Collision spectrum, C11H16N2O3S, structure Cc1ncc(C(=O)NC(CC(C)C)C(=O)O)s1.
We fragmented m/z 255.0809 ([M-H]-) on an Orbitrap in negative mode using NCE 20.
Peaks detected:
strong (>30%): 98.0068 255.0810
medium (5-30%): 56.9802 156.0665 170.0644 211.0910
weak (<5%): 112.0767
